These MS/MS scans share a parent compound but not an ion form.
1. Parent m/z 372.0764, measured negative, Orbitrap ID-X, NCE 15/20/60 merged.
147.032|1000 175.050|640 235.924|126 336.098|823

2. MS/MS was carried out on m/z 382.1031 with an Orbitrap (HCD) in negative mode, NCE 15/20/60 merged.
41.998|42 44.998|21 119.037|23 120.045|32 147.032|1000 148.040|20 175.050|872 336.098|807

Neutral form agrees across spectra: 337.1070 from 372.0764 as [M+Cl]-, 337.1049 from 382.1031 as [M+HCOO]-.
1. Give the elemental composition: C18H15N3O4
2. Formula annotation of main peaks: from the [M+HCOO]- precursor, 336.098 C18H14N3O4-, 175.050 C9H7N2O2-, 147.032 C8H5NO2-, 120.045 C7H6NO-, 41.998 CNO-
3. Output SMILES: CC(=O)c1cccc(NC(=O)Cn2nc(-c3ccco3)ccc2=O)c1
